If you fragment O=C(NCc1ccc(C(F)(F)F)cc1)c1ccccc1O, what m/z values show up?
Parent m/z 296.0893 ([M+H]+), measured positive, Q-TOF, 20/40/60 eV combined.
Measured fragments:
[109.046, 37]  [119.030, 5]  [120.044, 3] [C7H6NO+]  [121.030, 18] [C7H5O2+]  [139.036, 4]  [159.043, 100] [C8H6F3+]  [296.091, 74] [C15H13F3NO2+]
